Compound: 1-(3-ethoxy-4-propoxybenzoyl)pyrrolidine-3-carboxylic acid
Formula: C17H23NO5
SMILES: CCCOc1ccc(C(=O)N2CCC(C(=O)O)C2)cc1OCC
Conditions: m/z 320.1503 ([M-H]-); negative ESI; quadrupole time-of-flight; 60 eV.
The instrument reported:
{107.0135, 53} = C6H3O2-; {108.0210, 39} = C6H4O2-; {134.0248, 12}; {150.0691, 10} = C9H10O2-; {162.0181, 4}; {163.0276, 100}; {164.0351, 20}; {192.0640, 4}
CCS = 192.7
